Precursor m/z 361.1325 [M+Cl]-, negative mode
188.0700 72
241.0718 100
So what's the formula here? C19H22N2O3. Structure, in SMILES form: CCOc1ccc(NC(=O)NCC2(O)Cc3ccccc3C2)cc1. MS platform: Orbitrap ID-X. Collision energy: NCE 20%.
